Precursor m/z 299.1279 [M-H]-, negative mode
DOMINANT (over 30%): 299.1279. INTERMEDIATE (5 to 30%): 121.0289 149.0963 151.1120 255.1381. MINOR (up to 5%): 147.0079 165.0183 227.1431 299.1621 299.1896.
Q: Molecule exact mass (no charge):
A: 300.1362
Q: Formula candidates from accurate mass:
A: C19H21FS (+1.3 ppm), C8H18F2N6O4 (-1.9 ppm), C18H20O4 (-3.3 ppm), C11H25O7P (+4.6 ppm); 17 CHNOPSFCl formulas within 5 ppm
Q: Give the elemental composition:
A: C18H20O4
Q: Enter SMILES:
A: C12CC(CC1OC(=O)c1ccccc1C(=O)O)C1CCCC12
Q: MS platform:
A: Orbitrap ID-X
Q: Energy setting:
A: NCE 20%
